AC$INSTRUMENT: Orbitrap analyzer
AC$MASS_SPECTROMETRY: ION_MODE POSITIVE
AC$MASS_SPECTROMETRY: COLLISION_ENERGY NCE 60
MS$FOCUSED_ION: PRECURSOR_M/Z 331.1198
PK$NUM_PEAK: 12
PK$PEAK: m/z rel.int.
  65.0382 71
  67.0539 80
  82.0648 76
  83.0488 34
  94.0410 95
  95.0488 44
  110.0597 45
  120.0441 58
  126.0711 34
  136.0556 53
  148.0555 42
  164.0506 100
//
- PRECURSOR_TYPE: [M+H]+
- Composition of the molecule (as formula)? C16H15FN4O3
- What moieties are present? amide; alcohol; benzene ring; furan; aryl fluoride
- Top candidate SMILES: Cc1c(F)cccc1NC(=O)c1cn(CC(O)c2ccco2)nn1
